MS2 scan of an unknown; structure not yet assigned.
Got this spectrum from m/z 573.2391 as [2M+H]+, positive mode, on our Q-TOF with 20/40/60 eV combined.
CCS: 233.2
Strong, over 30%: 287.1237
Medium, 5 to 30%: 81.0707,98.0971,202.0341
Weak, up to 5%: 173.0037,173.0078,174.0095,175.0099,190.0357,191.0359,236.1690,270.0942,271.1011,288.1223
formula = C13H19FN2O2S
smiles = Cc1ccc(F)c(S(=O)(=O)NC2CCCC2CN)c1
